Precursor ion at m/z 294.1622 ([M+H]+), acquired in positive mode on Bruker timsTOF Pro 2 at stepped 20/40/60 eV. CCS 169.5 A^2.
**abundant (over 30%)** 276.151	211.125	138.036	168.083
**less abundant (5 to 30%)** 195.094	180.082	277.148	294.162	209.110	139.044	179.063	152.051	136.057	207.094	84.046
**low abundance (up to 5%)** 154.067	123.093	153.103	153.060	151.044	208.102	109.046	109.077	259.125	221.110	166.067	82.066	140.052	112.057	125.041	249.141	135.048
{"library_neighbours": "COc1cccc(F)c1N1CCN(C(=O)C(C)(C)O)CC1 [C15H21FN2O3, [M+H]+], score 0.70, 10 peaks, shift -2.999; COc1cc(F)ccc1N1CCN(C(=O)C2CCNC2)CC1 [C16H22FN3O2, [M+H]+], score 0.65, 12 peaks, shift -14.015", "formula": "C15H20FN3O2", "fragments": "276.151 C15H19FN3O+; 211.125 C11H16FN2O+; 209.110 C11H14FN2O+; 195.094 C10H12FN2O+; 180.082 C10H11FNO+; 168.083 C9H11FNO+; 139.044 C7H6FNO+; 138.036 C7H5FNO+", "smiles": "C1CN(c2ccc(F)cc2OC)CCN1C(=O)C1(N)CC1"}
